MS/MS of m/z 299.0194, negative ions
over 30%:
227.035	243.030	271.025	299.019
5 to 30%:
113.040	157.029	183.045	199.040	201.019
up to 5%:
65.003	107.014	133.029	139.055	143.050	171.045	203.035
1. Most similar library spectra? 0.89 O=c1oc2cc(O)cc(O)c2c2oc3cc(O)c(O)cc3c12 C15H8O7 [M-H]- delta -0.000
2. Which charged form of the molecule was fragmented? [M-H]-
3. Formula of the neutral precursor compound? C15H8O7
4. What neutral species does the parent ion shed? CO (carbon monoxide) to 271.025
5. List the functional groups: phenol; benzene ring; furan
6. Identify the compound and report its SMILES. c1c(O)c(O)cc2oc3c4cc(O)cc(O)c4oc(=O)c3c12
7. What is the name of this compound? Isodemethylwedelolactone
8. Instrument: Orbitrap ID-X, MSn scans merged into one pseudo-MS2
9. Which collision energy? stepped or merged NCE 20/40/45/60
